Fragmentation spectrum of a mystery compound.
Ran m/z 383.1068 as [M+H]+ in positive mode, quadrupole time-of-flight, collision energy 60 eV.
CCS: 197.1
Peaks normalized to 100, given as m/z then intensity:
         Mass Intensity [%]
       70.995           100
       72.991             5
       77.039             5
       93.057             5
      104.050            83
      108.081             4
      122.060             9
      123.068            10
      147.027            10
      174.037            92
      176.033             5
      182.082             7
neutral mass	382.0987
precursor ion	C20H19N2O4S+
formula	C20H18N2O4S
groups	carboxylic acid, amide, benzene ring, thiazole
smiles	Cc1cc(OCC(=O)O)ccc1NC(=O)Cc1csc(-c2ccccc2)n1
